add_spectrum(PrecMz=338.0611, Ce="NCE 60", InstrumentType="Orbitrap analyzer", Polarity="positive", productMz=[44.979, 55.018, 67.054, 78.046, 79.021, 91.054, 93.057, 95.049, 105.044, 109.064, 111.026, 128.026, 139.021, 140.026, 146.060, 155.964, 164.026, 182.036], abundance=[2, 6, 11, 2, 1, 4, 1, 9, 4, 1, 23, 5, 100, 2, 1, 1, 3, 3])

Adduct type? [M+H]+. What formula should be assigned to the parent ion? C16H17ClNO3S+. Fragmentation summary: 164.026 C9H7ClN+, 139.021 C7H7OS+, 128.026 C6H7ClN+, 111.026 C6H7S+, 91.054 C7H7+, 55.018 C3H3O+. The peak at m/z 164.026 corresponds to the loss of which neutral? C7H10O3S. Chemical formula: C16H16ClNO3S. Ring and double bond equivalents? 9. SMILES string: Cc1ccc(S(=O)(=O)CCC(=O)Nc2ccc(Cl)cc2)cc1.
